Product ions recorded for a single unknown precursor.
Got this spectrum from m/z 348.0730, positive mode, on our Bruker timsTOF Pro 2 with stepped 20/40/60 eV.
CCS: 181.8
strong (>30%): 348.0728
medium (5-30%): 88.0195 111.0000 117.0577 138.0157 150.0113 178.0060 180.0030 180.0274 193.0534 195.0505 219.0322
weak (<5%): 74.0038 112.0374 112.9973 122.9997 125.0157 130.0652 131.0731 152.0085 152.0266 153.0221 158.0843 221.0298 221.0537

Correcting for [M+H]+, the parent compound comes out at 348.0730 - 1.0073 = 347.0657 Da.
10 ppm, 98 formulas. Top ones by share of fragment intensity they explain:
C14H10FN5O5 -2.5 ppm, 100%
C14H13ClF3N3O2 +2.5 ppm, 100%
C12H10ClN9O2 +3.2 ppm, 100%
C11H10N9O3P +3.8 ppm, 100%
Candidates C14H13ClF3N3O2 and C14H10FN5O5 explain the spectrum equally; C14H13ClF3N3O2 is correct (+2.5 ppm, RDBE 8).
Main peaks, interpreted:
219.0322 C11H8ClN2O+, loss of C3H6F3NO
138.0157 C4H3F3NO+, loss of C10H11ClN2O
88.0195 C3H3FNO+, loss of C11H11ClF2N2O
The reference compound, Cc1nn(-c2ccc(Cl)cc2)cc1C(=O)NC(CO)C(F)(F)F, has the formula C14H13ClF3N3O2.
